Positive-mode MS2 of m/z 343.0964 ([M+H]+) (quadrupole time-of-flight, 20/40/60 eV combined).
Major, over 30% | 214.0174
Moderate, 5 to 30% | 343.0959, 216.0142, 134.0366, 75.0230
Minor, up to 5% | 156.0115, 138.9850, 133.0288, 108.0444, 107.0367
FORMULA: C14H18N2O6S
GROUPS: carboxylic acid; amide; methoxy; sulfonamide; benzene ring; pyrrolidine
SMILES: COc1ccc(S(N)(=O)=O)cc1C(=O)N1CCC(C)(C(=O)O)C1
NAME: 1-(2-methoxy-5-sulfamoylbenzoyl)-3-methylpyrrolidine-3-carboxylic acid
